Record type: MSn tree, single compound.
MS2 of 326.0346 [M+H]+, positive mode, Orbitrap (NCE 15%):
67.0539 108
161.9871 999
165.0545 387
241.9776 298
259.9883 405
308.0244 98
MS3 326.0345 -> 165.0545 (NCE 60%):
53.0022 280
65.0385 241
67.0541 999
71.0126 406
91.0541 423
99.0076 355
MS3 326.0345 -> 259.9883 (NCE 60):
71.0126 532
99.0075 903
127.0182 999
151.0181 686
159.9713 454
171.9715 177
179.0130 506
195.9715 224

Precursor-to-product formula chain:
C15H14Cl2NO3+ -(C6H5Cl2N)-> C9H9O3+
C15H14Cl2NO3+ -(C5H6)-> C10H8Cl2NO3+
{"formula": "C15H13Cl2NO3", "smiles": "O=C(O)C1C2C=CC(C2)C1C(=O)Nc1ccc(Cl)c(Cl)c1"}
